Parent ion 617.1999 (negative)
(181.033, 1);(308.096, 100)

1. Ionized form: [2M-H]-
2. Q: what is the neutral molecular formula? C15H19NO4S
3. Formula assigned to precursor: C30H37N2O8S2-
4. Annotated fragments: 308.096 C15H18NO4S-
5. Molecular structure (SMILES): CC1CCN(S(=O)(=O)c2ccc3c(c2)CCC3)C1C(=O)O
6. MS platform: Bruker timsTOF Pro 2
7. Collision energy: 20 eV
8. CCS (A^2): 229.7
